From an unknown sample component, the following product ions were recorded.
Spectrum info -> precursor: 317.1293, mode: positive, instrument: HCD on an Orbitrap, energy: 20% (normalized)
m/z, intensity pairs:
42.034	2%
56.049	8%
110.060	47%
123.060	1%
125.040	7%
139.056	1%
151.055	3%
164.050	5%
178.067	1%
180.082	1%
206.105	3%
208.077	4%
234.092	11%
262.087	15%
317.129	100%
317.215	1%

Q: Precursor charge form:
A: [M+H]+
Q: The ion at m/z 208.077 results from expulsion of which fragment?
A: C6H7NO
Q: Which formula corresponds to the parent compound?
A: C17H17FN2O3
Q: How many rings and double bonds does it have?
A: 10
Q: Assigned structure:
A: Cc1cc(OC2CN(C(=O)COc3ccc(F)cc3)C2)ccn1
